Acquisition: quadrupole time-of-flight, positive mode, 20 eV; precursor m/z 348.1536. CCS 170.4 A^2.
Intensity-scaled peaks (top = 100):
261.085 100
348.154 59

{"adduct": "[M+H]+", "formula": "C15H20F3N3O3", "fragments": "261.085 C11H12F3N2O2+", "neutral_losses": "C4H9NO (morpholine) to 261.085", "groups": "amide, alcohol, tertiary amine, pyridine, morpholine, trifluoromethyl", "smiles": "O=C(c1cccnc1C(F)(F)F)N(CCO)CCN1CCOCC1", "name": "N-(2-hydroxyethyl)-N-[2-(morpholin-4-yl)ethyl]-2-(trifluoromethyl)pyridine-3-carboxamide"}
